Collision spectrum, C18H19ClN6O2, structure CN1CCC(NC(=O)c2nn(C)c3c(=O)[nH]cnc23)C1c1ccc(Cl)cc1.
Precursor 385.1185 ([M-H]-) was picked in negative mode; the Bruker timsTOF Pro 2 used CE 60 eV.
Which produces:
major [> 30 %]: 122.036 134.024 147.032 [C6H3N4O-] 149.047 [C6H5N4O-] 218.068 [C9H8N5O2-]
moderate [5–30 %]: 106.029 [C6H4NO-] 107.012 120.020 [C5H2N3O-] 176.068 192.053 [C7H6N5O2-]
minor [≤ 5 %]: 105.035 135.032 [C5H3N4O-] 148.040 148.043 174.043 [C7H4N5O-] 175.060 175.064 176.035 176.071 219.066
